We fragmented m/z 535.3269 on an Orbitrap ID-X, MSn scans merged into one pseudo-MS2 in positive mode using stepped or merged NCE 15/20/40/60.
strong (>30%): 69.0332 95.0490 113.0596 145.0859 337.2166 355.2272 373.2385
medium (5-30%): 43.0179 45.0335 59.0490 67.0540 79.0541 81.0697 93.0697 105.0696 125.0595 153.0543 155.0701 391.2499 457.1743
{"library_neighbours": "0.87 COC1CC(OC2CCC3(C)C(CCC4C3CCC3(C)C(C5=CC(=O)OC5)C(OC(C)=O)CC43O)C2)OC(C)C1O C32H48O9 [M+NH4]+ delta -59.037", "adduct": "[M+H]+", "neutral_mass": "534.3193", "candidate_formulas": "C30H46O8 (+0.7 ppm), C32H43FN4S (+0.7 ppm), C23H47Cl2F3N6 (+0.9 ppm), C22H49F2N4O4PS (+3.0 ppm); 87 CHNOPSFCl formulas within 5 ppm", "formula": "C30H46O8", "fragments": "355.2272 C23H31O3+, 145.0859 C7H13O3+, 69.0332 C4H5O+", "class": "Lipids and lipid-like molecules / Steroids and steroid derivatives", "smiles": "COC1CC(OC2CCC3(C)C4CCC5(C)C(C6=CC(=O)OC6)CCC5(O)C4CCC3(O)C2)OC(C)C1O", "name": "Periplocymarin"}
